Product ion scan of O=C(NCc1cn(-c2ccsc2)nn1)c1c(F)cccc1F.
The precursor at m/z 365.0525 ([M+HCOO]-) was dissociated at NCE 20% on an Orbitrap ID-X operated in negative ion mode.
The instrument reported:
m/z = 41.9981 44.9977 113.0205 205.0189 319.0479
Height = 10 100 6 23 5
ion = [CNO-] - [C6H3F2-] [C8H5N4OS-] [C14H9F2N4OS-]
